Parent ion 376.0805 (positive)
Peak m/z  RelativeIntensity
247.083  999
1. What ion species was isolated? [M+H]+
2. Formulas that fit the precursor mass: C16H14ClN5O4 (-0.6 ppm), C14H10FN7O5 (+1.3 ppm), C9H11ClF5N9 (-3.7 ppm), C9H10F5N7O4 (+4.7 ppm); 71 CHNOPSFCl formulas within 5 ppm
3. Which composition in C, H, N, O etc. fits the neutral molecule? C16H14ClN5O4
4. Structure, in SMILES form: Cn1c(=O)[nH]c(=O)c2cc(C(=O)NCCOc3ncccc3Cl)cnc21
5. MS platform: Orbitrap ID-X
6. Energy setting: NCE 20%
